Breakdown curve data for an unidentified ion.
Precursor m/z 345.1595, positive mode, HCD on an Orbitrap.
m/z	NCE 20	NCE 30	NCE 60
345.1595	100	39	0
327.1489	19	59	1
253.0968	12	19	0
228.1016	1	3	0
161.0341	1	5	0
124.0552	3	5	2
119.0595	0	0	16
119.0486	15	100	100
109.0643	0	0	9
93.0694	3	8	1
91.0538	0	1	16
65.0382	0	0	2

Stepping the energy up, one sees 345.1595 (C22H21N2O2+) lose its lead to 119.0486 (C8H7O+).
Adduct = [M+H]+
Formula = C22H20N2O2
Smiles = Cc1ccc(C(=O)Nc2cccc(NC(=O)c3ccc(C)cc3)c2)cc1
